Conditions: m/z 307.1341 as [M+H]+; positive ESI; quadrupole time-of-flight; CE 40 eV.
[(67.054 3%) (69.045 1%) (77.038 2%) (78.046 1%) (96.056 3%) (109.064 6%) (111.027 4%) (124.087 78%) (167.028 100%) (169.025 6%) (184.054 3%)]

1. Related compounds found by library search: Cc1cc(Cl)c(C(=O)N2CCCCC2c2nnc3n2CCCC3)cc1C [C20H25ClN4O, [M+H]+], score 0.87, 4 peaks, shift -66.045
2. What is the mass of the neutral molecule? 306.1263
3. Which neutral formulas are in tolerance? C13H18N6OS (+1.8 ppm), C8H13F3N10 (-2.8 ppm), C12H20ClFN4O2 (+3.1 ppm); 39 CHNOPSFCl formulas within 10 ppm
4. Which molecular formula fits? C13H18N6OS
5. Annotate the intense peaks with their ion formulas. 167.028 C7H7N2OS+; 124.087 C6H10N3+; 96.056 C4H6N3+
6. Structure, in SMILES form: CCc1n[nH]c(C(C)Sc2nnc(C)c(C)c2C(N)=O)n1
